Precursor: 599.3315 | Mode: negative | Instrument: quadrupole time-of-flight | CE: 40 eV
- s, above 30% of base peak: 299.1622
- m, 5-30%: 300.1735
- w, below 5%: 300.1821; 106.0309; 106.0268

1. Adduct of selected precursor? [2M-H]-
2. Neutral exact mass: 300.1699
3. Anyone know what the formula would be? C15H20N6O
4. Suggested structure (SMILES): CCn1cc(C2OCCCC2CNc2[nH]ncc2C#N)cn1
5. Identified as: 5-({[(2R,3S)-2-(1-ethyl-1H-pyrazol-4-yl)oxan-3-yl]methyl}amino)-1H-pyrazole-4-carbonitrile
